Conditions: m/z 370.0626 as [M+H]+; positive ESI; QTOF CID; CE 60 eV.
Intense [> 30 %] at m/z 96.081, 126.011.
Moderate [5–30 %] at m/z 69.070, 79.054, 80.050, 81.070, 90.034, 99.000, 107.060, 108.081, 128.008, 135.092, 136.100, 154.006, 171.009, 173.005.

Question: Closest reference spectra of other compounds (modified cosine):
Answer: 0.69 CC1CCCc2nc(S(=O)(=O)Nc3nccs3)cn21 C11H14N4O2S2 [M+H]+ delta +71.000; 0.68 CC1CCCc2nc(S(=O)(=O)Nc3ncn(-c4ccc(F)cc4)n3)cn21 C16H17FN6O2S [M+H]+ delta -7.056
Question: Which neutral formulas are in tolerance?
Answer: C15H16ClN3O4S (+0.9 ppm), C13H12FN5O5S (+2.7 ppm), C18H15ClF3NS (-3.4 ppm); 152 CHNOPSFCl formulas within 10 ppm
Question: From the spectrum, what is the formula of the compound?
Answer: C15H16ClN3O4S
Question: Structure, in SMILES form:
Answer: n12cc(S(=O)(=O)Nc3ccc(Cl)c(C(=O)O)c3)nc1CCCC2C
